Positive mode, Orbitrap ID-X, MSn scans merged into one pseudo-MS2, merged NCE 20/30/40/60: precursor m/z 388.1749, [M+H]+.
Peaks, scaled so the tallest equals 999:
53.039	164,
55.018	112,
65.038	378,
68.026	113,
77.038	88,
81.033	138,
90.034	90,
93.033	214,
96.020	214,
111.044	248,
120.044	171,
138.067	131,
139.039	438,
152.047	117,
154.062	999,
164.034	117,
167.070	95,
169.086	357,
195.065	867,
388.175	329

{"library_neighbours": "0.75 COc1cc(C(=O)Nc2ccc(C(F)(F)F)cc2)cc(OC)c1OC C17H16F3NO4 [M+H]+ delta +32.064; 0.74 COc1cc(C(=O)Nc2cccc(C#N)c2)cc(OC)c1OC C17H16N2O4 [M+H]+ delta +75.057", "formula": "C21H25NO6", "fragments": "195.065 C10H11O4+, 169.086 C9H13O3+, 154.062 C8H10O3+", "smiles": "COc1cc(C(=O)Nc2ccc(C(=O)OCC(C)C)cc2)cc(OC)c1OC"}
